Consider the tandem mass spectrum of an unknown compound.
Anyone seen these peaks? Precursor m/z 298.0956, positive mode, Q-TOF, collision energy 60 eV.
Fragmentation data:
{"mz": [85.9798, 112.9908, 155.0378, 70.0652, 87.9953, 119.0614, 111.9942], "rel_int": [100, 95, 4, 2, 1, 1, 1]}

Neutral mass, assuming [M+H]+: 298.0956 - 1.0073 = 297.0883 Da.
There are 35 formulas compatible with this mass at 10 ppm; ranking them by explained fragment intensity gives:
C8H13F2N5O5 -0.5 ppm, 100%
C13H16ClN3O3 +1.0 ppm, 100%
C12H16N3O4P +1.6 ppm, 100%
C11H15N5O3S -4.2 ppm, 100%
Tied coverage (C13H16ClN3O3 / C8H13F2N5O5). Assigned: C13H16ClN3O3 | +1.0 ppm | RDBE 7
The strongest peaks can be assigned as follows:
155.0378 C7H8ClN2+, loss of C6H9NO3
112.9908 C4H2ClN2+, loss of C9H15NO3
Annotated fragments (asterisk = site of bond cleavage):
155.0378 *c1nc(C(C)C)ncc1Cl
112.9908 *c1ncc(Cl)c(*)n1
The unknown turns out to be (2R)-1-[5-chloro-2-(propan-2-yl)pyrimidine-4-carbonyl]pyrrolidine-2-carboxylic acid; its formula is C13H16ClN3O3 and its SMILES is CC(C)c1ncc(Cl)c(C(=O)N2CCCC2C(=O)O)n1.
Record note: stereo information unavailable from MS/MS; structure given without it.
